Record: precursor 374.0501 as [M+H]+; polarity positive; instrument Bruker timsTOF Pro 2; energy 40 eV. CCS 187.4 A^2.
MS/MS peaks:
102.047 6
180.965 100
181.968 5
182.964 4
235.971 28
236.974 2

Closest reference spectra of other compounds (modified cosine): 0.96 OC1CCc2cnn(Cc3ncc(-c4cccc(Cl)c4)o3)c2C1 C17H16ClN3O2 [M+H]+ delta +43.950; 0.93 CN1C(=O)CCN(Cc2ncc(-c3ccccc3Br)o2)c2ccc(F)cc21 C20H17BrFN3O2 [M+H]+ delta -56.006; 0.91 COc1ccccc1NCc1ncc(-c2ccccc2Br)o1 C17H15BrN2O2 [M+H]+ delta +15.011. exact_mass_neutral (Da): 373.0426. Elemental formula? C17H16BrN3O2. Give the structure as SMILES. c1(-c2cccc(Br)c2)cnc(Cn2ncc3c2CC(O)CC3)o1.
